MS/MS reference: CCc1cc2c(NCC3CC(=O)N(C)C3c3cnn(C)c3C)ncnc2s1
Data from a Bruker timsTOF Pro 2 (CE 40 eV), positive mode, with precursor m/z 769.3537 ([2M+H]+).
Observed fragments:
110.061   6 [C6H8NO+] / 194.142   2 / 206.127   22 [C11H16N3O+] / 385.180   100 [C19H25N6OS+]
